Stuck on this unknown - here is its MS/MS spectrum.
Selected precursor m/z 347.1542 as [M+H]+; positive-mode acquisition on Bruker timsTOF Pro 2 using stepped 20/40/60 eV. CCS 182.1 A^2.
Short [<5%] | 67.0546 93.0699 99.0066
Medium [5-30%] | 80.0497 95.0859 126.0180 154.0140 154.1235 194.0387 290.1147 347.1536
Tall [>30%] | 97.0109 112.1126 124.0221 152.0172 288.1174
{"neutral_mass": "346.1463", "precursor_ion": "C17H23N4O2S+", "fragments": "288.1174 C15H18N3OS+; 154.1235 C9H16NO+; 124.0221 C6H6NS+; 112.1126 C7H14N+; 95.0859 C7H11+", "formula": "C17H22N4O2S", "rdbe": "9", "groups": "amide, thiazole", "smiles": "CC(=O)NC1(c2noc(-c3scnc3C3CC3)n2)CCCCCC1"}
